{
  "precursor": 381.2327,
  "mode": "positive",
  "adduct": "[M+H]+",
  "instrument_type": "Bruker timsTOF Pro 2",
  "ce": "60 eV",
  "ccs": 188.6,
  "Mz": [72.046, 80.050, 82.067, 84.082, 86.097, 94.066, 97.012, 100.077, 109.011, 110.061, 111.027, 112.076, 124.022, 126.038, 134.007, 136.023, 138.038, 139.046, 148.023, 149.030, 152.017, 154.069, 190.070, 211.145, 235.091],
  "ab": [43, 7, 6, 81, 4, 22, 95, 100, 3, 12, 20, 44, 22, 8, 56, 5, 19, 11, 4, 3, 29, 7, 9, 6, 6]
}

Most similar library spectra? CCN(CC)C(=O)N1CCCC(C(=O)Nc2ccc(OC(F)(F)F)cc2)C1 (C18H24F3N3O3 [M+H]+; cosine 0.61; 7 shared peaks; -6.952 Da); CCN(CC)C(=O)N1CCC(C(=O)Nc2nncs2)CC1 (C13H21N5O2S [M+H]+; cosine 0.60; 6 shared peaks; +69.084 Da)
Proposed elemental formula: C19H32N4O2S
Any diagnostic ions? 84.082 = tetrahydropyridinium (piperidine type)
Library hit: N3-[2-(dimethylamino)-2-(thiophen-2-yl)ethyl]-N1,N1-diethylpiperidine-1,3-dicarboxamide
What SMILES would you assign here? CCN(CC)C(=O)N1CCCC(C(=O)NCC(c2cccs2)N(C)C)C1
